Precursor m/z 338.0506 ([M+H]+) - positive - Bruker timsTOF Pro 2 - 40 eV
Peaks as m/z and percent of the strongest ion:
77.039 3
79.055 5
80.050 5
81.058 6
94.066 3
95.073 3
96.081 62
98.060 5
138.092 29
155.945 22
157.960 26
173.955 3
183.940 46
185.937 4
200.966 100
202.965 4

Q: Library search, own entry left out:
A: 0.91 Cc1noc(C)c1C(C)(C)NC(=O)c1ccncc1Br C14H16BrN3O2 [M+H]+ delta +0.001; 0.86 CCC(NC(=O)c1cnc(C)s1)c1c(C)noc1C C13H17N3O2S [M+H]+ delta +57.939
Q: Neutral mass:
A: 337.0426
Q: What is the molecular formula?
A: C14H16BrN3O2
Q: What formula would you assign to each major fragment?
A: 200.966 C6H6BrN2O+; 183.940 C6H3BrNO+; 157.960 C5H5BrN+; 155.945 C5H3BrN+; 138.092 C8H12NO+; 98.060 C5H8NO+; 96.081 C6H10N+; 80.050 C5H6N+
Q: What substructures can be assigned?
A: amide; pyridine; aryl bromide
Q: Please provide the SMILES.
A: Cc1noc(C)c1C(C)(C)NC(=O)c1cncc(Br)c1
